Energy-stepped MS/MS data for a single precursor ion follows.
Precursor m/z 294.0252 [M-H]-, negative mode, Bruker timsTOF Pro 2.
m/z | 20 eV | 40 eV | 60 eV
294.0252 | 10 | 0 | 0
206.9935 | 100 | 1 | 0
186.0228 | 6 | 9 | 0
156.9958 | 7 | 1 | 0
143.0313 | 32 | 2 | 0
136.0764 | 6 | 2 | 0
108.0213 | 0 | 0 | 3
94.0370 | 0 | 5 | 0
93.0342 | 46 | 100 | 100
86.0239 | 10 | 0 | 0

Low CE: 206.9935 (C7H5F2O3S-) most intense. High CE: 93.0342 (C6H5O-) most intense.
{"fragments": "206.9935 C7H5F2O3S-, 143.0313 C7H5F2O-, 93.0342 C6H5O-", "formula": "C10H11F2NO5S", "smiles": "CN(CC(=O)O)S(=O)(=O)c1ccccc1OC(F)F"}
